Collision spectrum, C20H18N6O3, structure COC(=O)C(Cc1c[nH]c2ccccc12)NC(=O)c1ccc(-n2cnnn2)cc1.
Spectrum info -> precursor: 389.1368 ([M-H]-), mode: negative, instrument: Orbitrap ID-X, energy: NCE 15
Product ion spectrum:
(260.077, 999),(361.128, 448),(228.051, 139),(200.045, 117),(172.050, 96),(232.071, 45),(117.045, 41),(389.134, 38),(156.055, 26),(212.045, 22),(231.063, 21)
